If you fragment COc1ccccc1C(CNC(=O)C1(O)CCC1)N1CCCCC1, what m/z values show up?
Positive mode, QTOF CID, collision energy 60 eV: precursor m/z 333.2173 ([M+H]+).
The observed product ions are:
91.054: 458 (C7H7+), 103.055: 153 (C8H7+), 108.057: 199 (C7H8O+), 118.042: 162 (C8H6O+), 118.066: 1000 (C8H8N+), 121.065: 707 (C8H9O+), 135.069: 423 (C8H9NO+), 150.092: 725 (C9H12NO+)
